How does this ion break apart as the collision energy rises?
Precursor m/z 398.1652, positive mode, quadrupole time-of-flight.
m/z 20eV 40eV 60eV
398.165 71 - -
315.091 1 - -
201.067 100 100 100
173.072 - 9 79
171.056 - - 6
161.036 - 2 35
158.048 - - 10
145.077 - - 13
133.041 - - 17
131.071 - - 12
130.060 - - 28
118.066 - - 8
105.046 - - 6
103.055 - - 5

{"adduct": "[M+H]+", "fragments": "201.067 C11H9N2O2+; 173.072 C10H9N2O+; 161.036 C8H5N2O2+; 145.077 C9H9N2+; 133.041 C7H5N2O+", "formula": "C20H23N5O2S", "smiles": "Cc1csc(NC2CCN(C(=O)c3ccc4c(c3)[nH]c(=O)n4C3CC3)CC2)n1"}
